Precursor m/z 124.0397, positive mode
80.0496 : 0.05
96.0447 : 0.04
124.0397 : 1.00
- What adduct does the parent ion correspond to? [M+H]+
- What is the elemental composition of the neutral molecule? C6H5NO2
- What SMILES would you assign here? O=C(O)c1cccnc1
- Structure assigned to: nicotinic acid
- It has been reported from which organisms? Homo sapiens, Angelica sinensis, among others
- Instrument: Orbitrap ID-X
- CE: 20% (normalized)
